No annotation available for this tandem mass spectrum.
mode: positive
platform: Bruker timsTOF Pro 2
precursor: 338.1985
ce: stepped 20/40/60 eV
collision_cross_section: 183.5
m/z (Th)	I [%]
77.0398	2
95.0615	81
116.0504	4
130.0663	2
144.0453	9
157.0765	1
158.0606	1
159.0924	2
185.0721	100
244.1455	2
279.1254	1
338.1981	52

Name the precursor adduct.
[M+H]+
Identify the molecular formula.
C19H23N5O
Which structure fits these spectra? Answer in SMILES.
Cc1nn(-c2ccccc2)cc1C(=O)N(Cc1cnn(C)c1)C(C)C
